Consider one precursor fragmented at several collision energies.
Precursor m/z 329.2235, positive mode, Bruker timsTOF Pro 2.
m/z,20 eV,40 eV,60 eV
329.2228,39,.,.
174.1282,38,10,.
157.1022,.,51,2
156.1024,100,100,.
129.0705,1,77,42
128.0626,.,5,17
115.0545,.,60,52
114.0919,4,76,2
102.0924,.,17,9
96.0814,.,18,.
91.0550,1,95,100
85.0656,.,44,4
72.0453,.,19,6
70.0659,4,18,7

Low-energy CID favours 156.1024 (C8H14NO2+), whereas high-energy CID favours 91.0550 (C7H7+).
Adduct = [M+H]+
Formula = C20H28N2O2
Name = 2,2-dimethyl-N-{3-oxo-3-[2-(2-phenylethenyl)pyrrolidin-1-yl]propyl}propanamide
Smiles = CC(C)(C)C(=O)NCCC(=O)N1CCCC1C=Cc1ccccc1
